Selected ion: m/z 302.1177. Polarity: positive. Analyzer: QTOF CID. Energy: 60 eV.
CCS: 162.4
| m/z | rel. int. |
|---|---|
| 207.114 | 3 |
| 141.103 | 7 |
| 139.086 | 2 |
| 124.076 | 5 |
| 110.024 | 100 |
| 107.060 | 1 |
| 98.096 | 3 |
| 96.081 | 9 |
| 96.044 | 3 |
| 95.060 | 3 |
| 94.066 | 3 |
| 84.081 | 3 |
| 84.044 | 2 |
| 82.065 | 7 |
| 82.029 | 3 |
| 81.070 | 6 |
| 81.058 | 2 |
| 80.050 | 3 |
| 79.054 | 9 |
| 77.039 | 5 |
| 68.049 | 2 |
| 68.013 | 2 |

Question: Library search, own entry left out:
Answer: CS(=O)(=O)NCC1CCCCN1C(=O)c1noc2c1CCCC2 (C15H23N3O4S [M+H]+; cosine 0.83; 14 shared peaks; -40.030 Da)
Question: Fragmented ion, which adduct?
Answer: [M+H]+
Question: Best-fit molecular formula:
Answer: C12H19N3O4S
Question: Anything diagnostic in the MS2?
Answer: 84.081 = tetrahydropyridinium (piperidine type)
Question: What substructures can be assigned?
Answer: amide, sulfonamide, piperidine
Question: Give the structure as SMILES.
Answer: N1(C(=O)c2cc(C)on2)CCCCC1CNS(C)(=O)=O
